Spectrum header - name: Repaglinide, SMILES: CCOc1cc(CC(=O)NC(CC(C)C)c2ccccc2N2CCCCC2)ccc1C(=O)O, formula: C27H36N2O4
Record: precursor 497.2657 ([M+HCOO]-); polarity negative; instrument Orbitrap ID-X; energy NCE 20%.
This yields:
[135.0811,12],
[379.2371,19],
[407.2680,56],
[451.2579,100]
